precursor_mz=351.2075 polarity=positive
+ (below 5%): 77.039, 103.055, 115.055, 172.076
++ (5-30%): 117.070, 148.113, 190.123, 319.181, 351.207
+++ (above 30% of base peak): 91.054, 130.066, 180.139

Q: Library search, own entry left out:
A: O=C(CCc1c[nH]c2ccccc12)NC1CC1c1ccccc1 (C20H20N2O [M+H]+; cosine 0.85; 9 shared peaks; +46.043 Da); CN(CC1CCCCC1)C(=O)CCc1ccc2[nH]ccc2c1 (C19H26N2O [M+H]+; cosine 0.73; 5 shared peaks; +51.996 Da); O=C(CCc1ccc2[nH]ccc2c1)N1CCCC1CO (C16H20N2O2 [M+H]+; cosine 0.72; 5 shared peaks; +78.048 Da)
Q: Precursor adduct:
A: [M+H]+
Q: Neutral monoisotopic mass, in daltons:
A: 350.1994
Q: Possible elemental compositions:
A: C19H27FN2O3 (-1.0 ppm), C22H26N2O2 (+2.3 ppm), C15H31N2O5P (+9.0 ppm); 33 CHNOPSFCl formulas within 10 ppm
Q: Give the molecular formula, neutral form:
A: C22H26N2O2
Q: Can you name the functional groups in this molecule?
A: amide, methoxy, benzene ring, indole
Q: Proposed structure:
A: C(CC(=O)N(C)C(COC)Cc1ccccc1)c1c[nH]c2ccccc12
Q: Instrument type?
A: Bruker timsTOF Pro 2
Q: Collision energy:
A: 20/40/60 eV combined
Q: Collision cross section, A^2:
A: 182.7
